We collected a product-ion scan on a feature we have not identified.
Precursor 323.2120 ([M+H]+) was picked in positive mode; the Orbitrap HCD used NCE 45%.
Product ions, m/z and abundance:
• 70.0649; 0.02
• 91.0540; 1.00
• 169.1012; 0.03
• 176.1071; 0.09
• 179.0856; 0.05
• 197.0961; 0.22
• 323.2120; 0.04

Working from [M+H]+: M = 323.2120 - 1.0073 = 322.2047 Da.
Against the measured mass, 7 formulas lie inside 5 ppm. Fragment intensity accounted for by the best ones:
C21H26N2O +0.7 ppm, 100%
C18H27FN2O2 -2.9 ppm, 79%
C19H31O2P -4.5 ppm, 71%
Going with C21H26N2O here - most fragments fit it, +0.7 ppm off, RDBE 10.
Can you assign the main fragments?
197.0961 C14H13O+, loss of C7H14N2
179.0856 C14H11+, loss of C7H16N2O
169.1012 C13H13+, loss of C8H14N2O
91.0540 C7H7+, loss of C14H20N2O; benzyl/tropylium
Cleaved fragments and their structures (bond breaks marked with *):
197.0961 *Cc1ccccc1OCc1ccccc1
91.0540 *Cc1ccccc1
Identification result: N-[2-(benzyloxy)benzyl]-1-azabicyclo[2.2.2]octan-3-amine (C21H26N2O) with SMILES c1ccc(COc2ccccc2CNC2CN3CCC2CC3)cc1.
